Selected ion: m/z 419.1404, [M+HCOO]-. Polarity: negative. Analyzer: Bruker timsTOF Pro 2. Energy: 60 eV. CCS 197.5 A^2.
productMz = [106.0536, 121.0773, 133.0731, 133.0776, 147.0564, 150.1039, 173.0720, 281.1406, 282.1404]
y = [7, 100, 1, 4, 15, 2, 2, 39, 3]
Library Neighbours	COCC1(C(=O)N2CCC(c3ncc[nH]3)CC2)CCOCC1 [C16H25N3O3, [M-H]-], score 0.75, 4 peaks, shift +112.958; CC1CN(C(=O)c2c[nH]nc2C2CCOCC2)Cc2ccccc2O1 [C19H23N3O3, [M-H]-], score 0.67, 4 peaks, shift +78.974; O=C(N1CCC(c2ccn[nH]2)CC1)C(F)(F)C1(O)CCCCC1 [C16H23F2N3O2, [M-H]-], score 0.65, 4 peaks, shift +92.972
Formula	C18H22N4O3S
Fragments	281.1406 C16H17N4O-; 147.0564 C8H7N2O-; 133.0776 C8H9N2-; 121.0773 C7H9N2-; 106.0536 C6H6N2-
Rdbe	10
Groups	amide, aniline nitrogen, sulfonamide, benzene ring, piperidine, imidazole
Smiles	O=C(c1ccc(N2CCCS2(=O)=O)cc1)N1CCC(c2ncc[nH]2)CC1
Name	2-{4-[4-(1H-imidazol-2-yl)piperidine-1-carbonyl]phenyl}-1lambda6,2-thiazolidine-1,1-dione
